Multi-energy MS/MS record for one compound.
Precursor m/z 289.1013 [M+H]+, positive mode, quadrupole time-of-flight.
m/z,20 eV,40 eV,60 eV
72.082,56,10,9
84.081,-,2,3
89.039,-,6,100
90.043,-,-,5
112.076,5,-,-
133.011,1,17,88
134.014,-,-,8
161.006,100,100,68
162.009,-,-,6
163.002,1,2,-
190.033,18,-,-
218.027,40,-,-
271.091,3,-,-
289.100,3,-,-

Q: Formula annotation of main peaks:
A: 218.027 C11H8NO2S+, 190.033 C10H8NOS+, 161.006 C9H5OS+, 133.011 C8H5S+, 72.082 C4H10N+
Q: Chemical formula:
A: C15H16N2O2S
Q: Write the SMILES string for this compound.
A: O=C(NCC(=O)N1CCCC1)c1csc2ccccc12
